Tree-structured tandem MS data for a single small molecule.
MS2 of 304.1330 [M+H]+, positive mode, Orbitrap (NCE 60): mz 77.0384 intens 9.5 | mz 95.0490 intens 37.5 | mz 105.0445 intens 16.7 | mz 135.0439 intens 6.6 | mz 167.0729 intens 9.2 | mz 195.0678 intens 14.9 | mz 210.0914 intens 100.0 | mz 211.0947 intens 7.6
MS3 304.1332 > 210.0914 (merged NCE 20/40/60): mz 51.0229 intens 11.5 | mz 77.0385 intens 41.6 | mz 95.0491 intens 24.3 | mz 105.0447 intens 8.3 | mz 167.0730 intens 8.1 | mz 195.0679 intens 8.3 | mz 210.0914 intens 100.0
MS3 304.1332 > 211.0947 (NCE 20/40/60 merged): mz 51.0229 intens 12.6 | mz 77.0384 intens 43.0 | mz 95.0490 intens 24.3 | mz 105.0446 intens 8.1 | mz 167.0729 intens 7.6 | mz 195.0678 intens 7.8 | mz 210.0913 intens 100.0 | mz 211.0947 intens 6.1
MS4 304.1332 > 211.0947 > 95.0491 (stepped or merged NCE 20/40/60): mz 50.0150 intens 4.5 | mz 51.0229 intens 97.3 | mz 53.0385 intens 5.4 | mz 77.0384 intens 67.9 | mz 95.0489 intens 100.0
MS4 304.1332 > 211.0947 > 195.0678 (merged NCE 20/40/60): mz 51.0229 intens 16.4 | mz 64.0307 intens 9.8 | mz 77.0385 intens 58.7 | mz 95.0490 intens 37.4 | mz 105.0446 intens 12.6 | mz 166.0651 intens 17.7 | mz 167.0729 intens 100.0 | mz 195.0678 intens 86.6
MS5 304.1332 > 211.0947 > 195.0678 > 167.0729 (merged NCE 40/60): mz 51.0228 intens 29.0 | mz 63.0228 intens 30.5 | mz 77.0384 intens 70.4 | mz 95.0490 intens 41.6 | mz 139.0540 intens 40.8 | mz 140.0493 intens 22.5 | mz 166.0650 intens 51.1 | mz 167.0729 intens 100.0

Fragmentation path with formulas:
C20H18NO2+ -(C6H6O)-> C14H12NO+
Composition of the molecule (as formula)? C20H17NO2. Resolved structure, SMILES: COc1ccc(C(=Nc2ccccc2)Oc2ccccc2)cc1.
